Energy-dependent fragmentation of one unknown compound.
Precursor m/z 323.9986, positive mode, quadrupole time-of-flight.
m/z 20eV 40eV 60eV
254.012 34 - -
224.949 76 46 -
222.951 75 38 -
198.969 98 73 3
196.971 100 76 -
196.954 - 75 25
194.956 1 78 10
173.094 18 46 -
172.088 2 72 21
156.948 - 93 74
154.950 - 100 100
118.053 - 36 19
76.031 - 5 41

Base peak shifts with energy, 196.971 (C7H6BrN2+) first, then 154.950 (C6H4Br+) at the top of the ramp.
1. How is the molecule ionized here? [M+H]+
2. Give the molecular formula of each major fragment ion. 222.951 C8H4BrN2O+, 196.971 C7H6BrN2+, 194.956 C7H4BrN2+, 173.094 C10H11N3+, 172.088 C10H10N3+, 154.950 C6H4Br+, 118.053 C7H6N2+, 76.031 C6H4+
3. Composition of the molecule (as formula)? C12H10BrN3O3
4. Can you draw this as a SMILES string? CC1OC(=O)NC1c1nc(-c2ccc(Br)cc2)no1
